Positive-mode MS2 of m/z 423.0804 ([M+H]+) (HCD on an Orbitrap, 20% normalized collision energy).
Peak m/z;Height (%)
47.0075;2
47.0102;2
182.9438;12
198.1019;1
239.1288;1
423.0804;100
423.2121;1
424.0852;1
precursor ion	C21H20BrN4O+
fragments	182.9438 C7H4BrO+
formula	C21H19BrN4O
rdbe	14
groups	amide; benzene ring; piperazine; aryl bromide
smiles	O=C(c1ccc(Br)cc1)N1CCN(c2ccc(-c3ccccc3)nn2)CC1
